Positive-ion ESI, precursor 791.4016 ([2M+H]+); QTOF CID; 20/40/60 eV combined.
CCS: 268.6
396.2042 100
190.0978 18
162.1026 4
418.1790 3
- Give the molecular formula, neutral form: C21H25N5O3
- What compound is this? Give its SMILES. COc1ccc(NC(=O)C2CCN(c3ncccn3)CC2)cc1N1CCCC1=O
- Title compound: N-[4-methoxy-3-(2-oxopyrrolidin-1-yl)phenyl]-1-(pyrimidin-2-yl)piperidine-4-carboxamide
